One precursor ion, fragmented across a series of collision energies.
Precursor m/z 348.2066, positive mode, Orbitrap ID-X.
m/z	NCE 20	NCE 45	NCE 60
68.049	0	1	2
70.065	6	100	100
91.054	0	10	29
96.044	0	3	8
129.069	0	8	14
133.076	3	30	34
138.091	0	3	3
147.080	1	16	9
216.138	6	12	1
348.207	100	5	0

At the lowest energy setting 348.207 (C22H26N3O+) is the base peak; at the highest, 70.065 (C4H8N+) is.
adduct	[M+H]+
fragments	216.138 C14H18NO+, 147.080 C10H11O+, 133.076 C8H9N2+, 129.069 C10H9+, 91.054 C7H7+, 70.065 C4H8N+
formula	C22H25N3O
smiles	Cc1nc2ccccc2n1C1CCN(C(=O)CCCc2ccccc2)C1
